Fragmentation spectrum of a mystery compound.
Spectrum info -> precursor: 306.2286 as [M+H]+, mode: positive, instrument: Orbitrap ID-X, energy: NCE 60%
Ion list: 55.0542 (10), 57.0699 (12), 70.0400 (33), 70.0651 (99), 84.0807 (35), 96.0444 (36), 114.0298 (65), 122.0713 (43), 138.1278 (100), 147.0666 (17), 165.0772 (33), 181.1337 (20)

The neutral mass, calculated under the [M+H]+ assumption, is 306.2286 - 1.0073 = 305.2213 Da.
Even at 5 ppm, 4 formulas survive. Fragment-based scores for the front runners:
C16H35NS2 +0.8 ppm, 31%
C16H27N5O -0.8 ppm, 87%
C15H31NO5 +3.6 ppm, 31%
C13H28FN5O2 -4.5 ppm, 57%
With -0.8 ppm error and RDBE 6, C16H27N5O fits the fragments better than the alternatives.
Explaining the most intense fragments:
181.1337 C10H17N2O+, loss of C6H11N3
165.0772 C7H9N4O+, loss of C9H19N
147.0666 C7H7N4+, loss of C9H21NO
138.1278 C9H16N+, loss of C7H12N4O
122.0713 C6H8N3+, loss of C10H20N2O
96.0444 C5H6NO+, loss of C11H22N4
84.0807 C5H10N+, loss of C11H18N4O; tetrahydropyridinium (piperidine type)
70.0651 C4H8N+, loss of C12H20N4O
70.0400 C2H4N3+, loss of C14H24N2O
Interpreted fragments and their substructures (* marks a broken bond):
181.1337 *C(=O)NC1CC(N2CCCCC2)C1
165.0772 *NC(=O)c1ncn(C(C)(C)C)n1
138.1278 *C1CC(N2CCCCC2)C1
122.0713 *c1ncn(C(C)(C)C)n1
Formula C16H27N5O - structure CC(C)(C)n1cnc(C(=O)NC2CC(N3CCCCC3)C2)n1.
